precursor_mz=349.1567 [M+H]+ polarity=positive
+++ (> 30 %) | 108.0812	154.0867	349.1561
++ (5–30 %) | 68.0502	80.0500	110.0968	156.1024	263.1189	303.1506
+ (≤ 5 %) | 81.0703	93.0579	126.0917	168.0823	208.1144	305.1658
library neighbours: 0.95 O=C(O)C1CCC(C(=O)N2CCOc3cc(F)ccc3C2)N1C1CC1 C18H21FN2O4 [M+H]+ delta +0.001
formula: C18H21FN2O4
smiles: C1CN(C(=O)C2CCC(C(=O)O)N2C2CC2)Cc2cc(F)ccc2O1
instrument: Bruker timsTOF Pro 2
collision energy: 20/40/60 eV combined
ccs: 176.8
